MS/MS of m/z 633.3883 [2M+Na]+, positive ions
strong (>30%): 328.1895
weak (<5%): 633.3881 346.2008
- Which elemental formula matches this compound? C18H27NO3
- Instrument: Bruker timsTOF Pro 2
- Collision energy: stepped 20/40/60 eV
- CCS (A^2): 275.4
